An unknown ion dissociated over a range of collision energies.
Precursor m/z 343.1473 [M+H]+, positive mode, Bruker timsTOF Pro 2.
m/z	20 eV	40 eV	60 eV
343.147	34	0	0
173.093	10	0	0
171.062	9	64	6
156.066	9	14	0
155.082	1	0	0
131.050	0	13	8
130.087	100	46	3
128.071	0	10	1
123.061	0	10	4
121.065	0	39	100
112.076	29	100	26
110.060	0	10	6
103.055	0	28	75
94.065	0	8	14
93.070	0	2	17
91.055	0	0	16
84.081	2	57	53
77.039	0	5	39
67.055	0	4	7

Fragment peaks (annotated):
171.062 C9H9F2O+, 130.087 C6H12NO2+, 128.071 C6H10NO2+, 123.061 C8H8F+, 112.076 C6H10NO+, 110.060 C6H8NO+, 103.055 C8H7+, 94.065 C6H8N+
What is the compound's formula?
C16H20F2N2O4
SMILES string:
N(C(=O)N1CCC(C(=O)O)CC1)C(C)c1cccc(OC(F)F)c1
Title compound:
1-({1-[3-(difluoromethoxy)phenyl]ethyl}carbamoyl)piperidine-4-carboxylic acid
